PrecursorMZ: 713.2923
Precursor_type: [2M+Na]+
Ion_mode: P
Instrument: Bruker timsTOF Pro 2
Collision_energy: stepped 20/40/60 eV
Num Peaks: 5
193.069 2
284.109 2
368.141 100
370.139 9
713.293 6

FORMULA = C18H23N3O2S
SMILES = c1(C(=O)NC2(c3noc(C)n3)CCC2)cc2c(s1)CCCCCC2
NAME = N-[1-(5-methyl-1,2,4-oxadiazol-3-yl)cyclobutyl]-4H,5H,6H,7H,8H,9H-cycloocta[b]thiophene-2-carboxamide
